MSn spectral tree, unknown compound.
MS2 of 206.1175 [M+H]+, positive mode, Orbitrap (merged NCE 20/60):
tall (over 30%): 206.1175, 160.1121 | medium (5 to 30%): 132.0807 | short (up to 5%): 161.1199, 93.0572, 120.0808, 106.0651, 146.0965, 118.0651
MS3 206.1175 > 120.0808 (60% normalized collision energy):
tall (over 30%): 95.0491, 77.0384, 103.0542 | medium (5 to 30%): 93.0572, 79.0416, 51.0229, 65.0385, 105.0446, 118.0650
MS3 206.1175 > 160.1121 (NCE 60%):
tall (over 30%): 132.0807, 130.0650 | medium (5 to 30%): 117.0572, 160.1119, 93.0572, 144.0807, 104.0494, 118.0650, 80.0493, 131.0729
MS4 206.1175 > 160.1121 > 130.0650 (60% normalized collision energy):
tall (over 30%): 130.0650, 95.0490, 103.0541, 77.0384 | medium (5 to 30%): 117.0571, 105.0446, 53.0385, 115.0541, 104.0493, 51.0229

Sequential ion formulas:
C12H16NO2+ -(C4H6O2)-> C8H10N+
C12H16NO2+ -(CH2O2)-> C11H14N+ -(C2H6)-> C9H8N+
Question: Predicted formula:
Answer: C12H15NO2
Question: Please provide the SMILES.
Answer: O=C(O)C1(c2cccnc2)CCCCC1
Question: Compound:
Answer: 1-(pyridin-3-yl)cyclohexane-1-carboxylic acid
